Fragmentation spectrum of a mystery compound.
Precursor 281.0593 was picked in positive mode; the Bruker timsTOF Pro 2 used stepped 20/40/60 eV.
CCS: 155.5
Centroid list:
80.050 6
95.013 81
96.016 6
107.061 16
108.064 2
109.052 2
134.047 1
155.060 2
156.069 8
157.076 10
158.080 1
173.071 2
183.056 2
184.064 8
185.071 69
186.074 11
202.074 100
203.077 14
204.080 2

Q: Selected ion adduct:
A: [M+H]+
Q: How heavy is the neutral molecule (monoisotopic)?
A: 280.0518
Q: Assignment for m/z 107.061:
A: C6H7N2+
Q: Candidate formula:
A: C12H12N2O4S
Q: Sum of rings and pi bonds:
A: 8
Q: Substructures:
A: amide; aniline nitrogen; sulfonamide; benzene ring; furan
Q: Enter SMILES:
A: CS(=O)(=O)Nc1ccccc1NC(=O)c1ccco1
Q: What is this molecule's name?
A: N-(2-methanesulfonamidophenyl)furan-2-carboxamide
